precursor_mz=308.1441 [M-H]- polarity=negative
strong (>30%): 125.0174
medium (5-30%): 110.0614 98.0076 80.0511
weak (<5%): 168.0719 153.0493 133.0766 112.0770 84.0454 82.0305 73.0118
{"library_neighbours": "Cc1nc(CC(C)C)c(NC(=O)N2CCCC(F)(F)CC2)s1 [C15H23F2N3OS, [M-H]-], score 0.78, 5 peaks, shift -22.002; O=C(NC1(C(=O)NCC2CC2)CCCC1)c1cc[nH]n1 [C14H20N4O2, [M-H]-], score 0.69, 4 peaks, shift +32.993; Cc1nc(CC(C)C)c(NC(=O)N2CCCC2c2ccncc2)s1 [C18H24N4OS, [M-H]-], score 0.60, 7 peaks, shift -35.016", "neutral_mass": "309.1511", "formula": "C15H23N3O2S", "fragments": "125.0174 C5H5N2S-; 110.0614 C6H8NO-; 98.0076 C4H4NS-; 80.0511 C5H6N-", "rdbe": "6", "groups": "urea, morpholine, pyrrolidine, thiazole", "smiles": "N(C(=O)N1C2CCC1COC2)c1sc(C)nc1CC(C)C", "instrument": "Bruker timsTOF Pro 2", "collision_energy": "60 eV", "ccs": "177.4"}
